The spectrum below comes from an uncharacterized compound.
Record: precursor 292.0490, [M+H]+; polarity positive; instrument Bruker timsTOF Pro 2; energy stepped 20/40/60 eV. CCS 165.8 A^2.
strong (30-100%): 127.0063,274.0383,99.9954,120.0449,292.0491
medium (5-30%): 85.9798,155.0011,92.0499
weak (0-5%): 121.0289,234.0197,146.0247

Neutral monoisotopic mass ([M+H]+): 292.0490 - 1.0073 = 291.0417 Da
Of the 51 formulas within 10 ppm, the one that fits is C13H10ClN3O3 (+2.2 ppm, RDBE 10).
Assign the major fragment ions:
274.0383 C13H9ClN3O2+, loss of water (H2O)
155.0011 C6H4ClN2O+, loss of C7H7NO2
127.0063 C5H4ClN2+, loss of C8H7NO3
120.0449 C7H6NO+, loss of C6H5ClN2O2
92.0499 C6H6N+, loss of C7H5ClN2O3
Which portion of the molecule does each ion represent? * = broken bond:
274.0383 *C(=O)c1cccc(NC(=O)c2nc(C)ncc2Cl)c1
155.0011 *C(=O)c1nc(C)ncc1Cl
127.0063 *c1nc(C)ncc1Cl
92.0499 *Nc1cccc(*)c1
Candidate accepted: Cc1ncc(Cl)c(C(=O)Nc2cccc(C(=O)O)c2)n1, C13H10ClN3O3.
